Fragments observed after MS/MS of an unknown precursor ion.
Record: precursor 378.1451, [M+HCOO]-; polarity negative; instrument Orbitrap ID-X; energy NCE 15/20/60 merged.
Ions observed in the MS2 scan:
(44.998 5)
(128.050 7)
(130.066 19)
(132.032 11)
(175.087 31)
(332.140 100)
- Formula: C20H19N3O2
- Structure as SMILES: c12ccc(NC(=O)Cc3c[nH]c4ccccc34)cc1nc(C(C)C)o2
